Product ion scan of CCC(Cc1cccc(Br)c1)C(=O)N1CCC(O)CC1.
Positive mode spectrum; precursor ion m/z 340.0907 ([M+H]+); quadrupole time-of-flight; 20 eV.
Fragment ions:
small (<5%) | 239.0076; 322.0804
medium (5-30%) | 84.0811; 168.9652; 211.0125
large (>30%) | 102.0919; 340.0914
Ion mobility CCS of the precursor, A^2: 167.3
